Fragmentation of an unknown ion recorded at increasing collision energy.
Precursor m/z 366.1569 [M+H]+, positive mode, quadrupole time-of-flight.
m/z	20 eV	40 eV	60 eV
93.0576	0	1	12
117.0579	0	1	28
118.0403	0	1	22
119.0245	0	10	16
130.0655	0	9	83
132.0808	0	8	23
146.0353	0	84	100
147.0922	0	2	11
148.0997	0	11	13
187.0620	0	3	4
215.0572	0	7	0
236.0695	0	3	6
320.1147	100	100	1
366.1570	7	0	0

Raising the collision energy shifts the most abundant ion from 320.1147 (C17H14N5O2+) to 146.0353 (C7H4N3O+).
FRAGMENTS: 320.1147 C17H14N5O2+, 148.0997 C9H12N2+, 147.0922 C9H11N2+, 146.0353 C7H4N3O+, 132.0808 C9H10N+, 130.0655 C9H8N+, 118.0403 C6H4N3+, 117.0579 C8H7N+
FORMULA: C19H19N5O3
SMILES: CCOC(=O)c1cnn2c(C(=O)N3CCCC3c3ccncc3)ccnc12
